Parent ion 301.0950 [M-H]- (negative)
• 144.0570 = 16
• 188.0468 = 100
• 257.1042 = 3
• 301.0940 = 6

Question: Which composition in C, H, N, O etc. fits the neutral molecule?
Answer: C14H14N4O4
Question: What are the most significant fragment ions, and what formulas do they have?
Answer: 144.0570 C8H6N3-
Question: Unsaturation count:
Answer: 10
Question: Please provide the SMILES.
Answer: O=C(O)C1COCCN1C(=O)c1ccc(-n2cncn2)cc1
Question: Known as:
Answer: 4-[4-(1H-1,2,4-triazol-1-yl)benzoyl]morpholine-3-carboxylic acid
Question: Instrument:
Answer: Bruker timsTOF Pro 2
Question: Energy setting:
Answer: 20 eV
Question: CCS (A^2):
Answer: 174.4
